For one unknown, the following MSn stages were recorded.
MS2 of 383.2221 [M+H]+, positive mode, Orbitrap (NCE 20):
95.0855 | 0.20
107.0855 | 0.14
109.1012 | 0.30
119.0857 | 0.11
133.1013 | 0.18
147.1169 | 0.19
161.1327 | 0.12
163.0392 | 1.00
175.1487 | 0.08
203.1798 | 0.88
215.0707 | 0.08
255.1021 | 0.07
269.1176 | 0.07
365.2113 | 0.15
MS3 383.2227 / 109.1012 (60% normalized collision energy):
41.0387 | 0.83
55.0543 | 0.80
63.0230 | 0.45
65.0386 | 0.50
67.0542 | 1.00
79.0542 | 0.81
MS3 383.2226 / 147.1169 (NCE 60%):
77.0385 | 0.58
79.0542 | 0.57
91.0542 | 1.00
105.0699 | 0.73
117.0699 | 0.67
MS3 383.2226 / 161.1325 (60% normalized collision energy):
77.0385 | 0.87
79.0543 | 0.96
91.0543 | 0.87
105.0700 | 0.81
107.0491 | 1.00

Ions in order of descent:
C24H31O4+, minus C16H18O4 gives C8H13+
C24H31O4+, minus C13H16O4 gives C11H15+
C24H31O4+, minus C12H14O4 gives C12H17+
FORMULA: C24H30O4
CLASS: Coumarins and derivatives
NP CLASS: Shikimates and Phenylpropanoids > Coumarins
SMILES: C=C1CCC2C(C)(C)C(O)CCC2(C)C1COc1ccc2ccc(=O)oc2c1
NAME: Gummosin
